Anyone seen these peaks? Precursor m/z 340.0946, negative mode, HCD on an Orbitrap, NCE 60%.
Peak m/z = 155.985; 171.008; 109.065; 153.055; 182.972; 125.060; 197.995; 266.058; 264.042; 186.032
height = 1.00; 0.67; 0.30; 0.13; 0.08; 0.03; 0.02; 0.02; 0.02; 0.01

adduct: [M-H]-
formula: C16H20ClNO5
smiles: c1c(NC(=O)C2CCCCC2C(=O)O)c(OC)cc(Cl)c1OC
